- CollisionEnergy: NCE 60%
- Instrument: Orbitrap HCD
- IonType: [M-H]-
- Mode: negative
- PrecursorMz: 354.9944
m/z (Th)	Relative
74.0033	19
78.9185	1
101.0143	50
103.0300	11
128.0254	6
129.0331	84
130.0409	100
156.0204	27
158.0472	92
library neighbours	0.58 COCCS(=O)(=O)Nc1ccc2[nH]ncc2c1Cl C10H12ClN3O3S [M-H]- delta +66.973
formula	C14H9BrN6O
smiles	N#Cc1ccc(NC(=O)Nc2ccccc2Br)c2n[nH]nc12
